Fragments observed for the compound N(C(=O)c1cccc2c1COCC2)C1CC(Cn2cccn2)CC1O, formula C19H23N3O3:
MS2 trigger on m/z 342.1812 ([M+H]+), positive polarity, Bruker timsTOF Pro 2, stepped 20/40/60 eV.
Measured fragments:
{"mz_array": [342.1816, 324.1710, 274.1438, 165.1026, 161.0606, 147.0926, 133.0657, 105.0705, 103.0549, 79.0545, 77.0388, 69.0450],
 "intensity_array": [29.4, 30.0, 5.5, 2.4, 100.0, 6.2, 20.2, 11.6, 23.5, 13.7, 11.5, 6.4],
 "annotation": ["C19H24N3O3+", "C19H22N3O2+", "C16H20NO3+", "C9H13N2O+", "C10H9O2+", "C9H11N2+", "C9H9O+", "C8H9+", "C8H7+", "C6H7+", "C6H5+", "C3H5N2+"]}
Ion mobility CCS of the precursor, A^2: 186.6
